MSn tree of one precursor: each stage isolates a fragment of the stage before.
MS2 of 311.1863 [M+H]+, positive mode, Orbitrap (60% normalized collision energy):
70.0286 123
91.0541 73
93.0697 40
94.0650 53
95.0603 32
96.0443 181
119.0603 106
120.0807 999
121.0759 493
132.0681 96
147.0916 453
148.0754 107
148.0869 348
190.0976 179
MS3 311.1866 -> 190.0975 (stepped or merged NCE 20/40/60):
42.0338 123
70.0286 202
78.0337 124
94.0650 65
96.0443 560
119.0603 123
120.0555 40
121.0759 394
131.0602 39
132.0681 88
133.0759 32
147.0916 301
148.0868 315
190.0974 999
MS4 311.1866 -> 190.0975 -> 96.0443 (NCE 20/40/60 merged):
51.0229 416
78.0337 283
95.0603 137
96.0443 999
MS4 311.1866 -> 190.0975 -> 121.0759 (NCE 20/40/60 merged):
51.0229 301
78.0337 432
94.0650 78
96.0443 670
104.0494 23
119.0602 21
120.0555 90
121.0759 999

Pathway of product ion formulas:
C18H23N4O+ -(C8H11N)-> C10H12N3O+ -(C5H6N2)-> C5H6NO+
C18H23N4O+ -(C8H11N)-> C10H12N3O+ -(C3H3NO)-> C7H9N2+
Formula	C18H22N4O
Smiles	Cc1ccc(N(C)C(=O)N2CCN(c3ccccn3)CC2)cc1
Name	N-methyl-N-(4-methylphenyl)-4-(pyridin-2-yl)piperazine-1-carboxamide
